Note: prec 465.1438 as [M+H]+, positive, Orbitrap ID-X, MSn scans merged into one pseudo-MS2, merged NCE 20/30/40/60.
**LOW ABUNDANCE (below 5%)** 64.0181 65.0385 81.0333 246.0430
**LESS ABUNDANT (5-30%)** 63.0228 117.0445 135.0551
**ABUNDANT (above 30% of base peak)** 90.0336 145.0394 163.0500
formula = C23H21ClN6O3
smiles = COCCOc1nc(-c2ccc(Cl)nc2)nc2c1CN(C(=O)c1ncn3ccccc13)CC2
name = THPP-1
